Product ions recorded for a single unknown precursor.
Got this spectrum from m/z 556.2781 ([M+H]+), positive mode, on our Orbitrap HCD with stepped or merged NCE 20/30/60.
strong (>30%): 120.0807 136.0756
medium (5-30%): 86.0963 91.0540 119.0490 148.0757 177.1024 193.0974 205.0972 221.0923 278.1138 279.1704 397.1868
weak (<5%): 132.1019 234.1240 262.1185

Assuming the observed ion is [M+H]+, M is 556.2781 - 1.0073 = 555.2708 Da.
Of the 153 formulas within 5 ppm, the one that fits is C28H37N5O7 (+2.7 ppm, RDBE 13).
Key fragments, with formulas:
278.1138 C13H16N3O4+, loss of C15H22N2O3
221.0923 C11H13N2O3+, loss of C17H25N3O4
205.0972 C11H13N2O2+, loss of C17H25N3O5
177.1024 C10H13N2O+, loss of C18H25N3O6
136.0756 C8H10NO+, loss of C20H28N4O6; tyrosine immonium
120.0807 C8H10N+, loss of C20H28N4O7; phenylalanine immonium
91.0540 C7H7+, loss of C21H31N5O7; benzyl/tropylium
Verdict: Leu-enkephalin, formula C28H37N5O7, SMILES c1ccc(CC(NC(=O)CNC(=O)CNC(=O)C(N)Cc2ccc(O)cc2)C(=O)NC(CC(C)C)C(=O)O)cc1.
Because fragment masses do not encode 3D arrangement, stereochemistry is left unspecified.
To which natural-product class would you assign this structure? Amino acids and Peptides > Small peptides
